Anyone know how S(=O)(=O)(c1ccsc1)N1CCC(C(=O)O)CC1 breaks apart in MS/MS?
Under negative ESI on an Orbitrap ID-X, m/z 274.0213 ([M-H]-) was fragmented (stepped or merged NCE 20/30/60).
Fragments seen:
- > 30 %: 64.9697 / 82.9955 / 146.0275 / 146.9574 / 230.0308 / 274.0206
- 5–30 %: 63.9620 / 82.0657 / 161.9682
- ≤ 5 %: 77.9650
